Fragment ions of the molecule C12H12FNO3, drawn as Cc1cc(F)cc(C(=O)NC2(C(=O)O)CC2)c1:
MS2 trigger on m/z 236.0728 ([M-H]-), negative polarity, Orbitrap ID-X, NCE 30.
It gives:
# Product m/z	relative abundance (%)	Ion
236.0725	7	C12H11FNO3-
192.0827	17	C11H11FNO-
165.0717	8
163.0435	12	C9H6FNO-
151.0560	6
109.0455	100	C7H6F-
82.0294	8	C4H4NO-
54.0345	4	C3H4N-
44.9977	3	CHO2-
